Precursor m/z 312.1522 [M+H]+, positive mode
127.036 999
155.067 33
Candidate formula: C15H19F2N3O2
In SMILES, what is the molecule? CCC(NCc1noc(CCOC)n1)c1ccc(F)cc1F
Instrument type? Bruker timsTOF Pro 2
Collision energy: 40 eV
Collision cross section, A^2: 172.1
